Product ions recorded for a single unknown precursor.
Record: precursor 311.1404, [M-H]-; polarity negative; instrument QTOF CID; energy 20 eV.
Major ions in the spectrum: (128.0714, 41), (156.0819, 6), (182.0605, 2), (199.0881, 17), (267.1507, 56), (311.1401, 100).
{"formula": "C18H20N2O3", "smiles": "CC1CN(C(=O)CCc2ccnc3ccccc23)CC1C(=O)O", "name": "rac-(3R,4R)-4-methyl-1-[3-(quinolin-4-yl)propanoyl]pyrrolidine-3-carboxylic acid"}
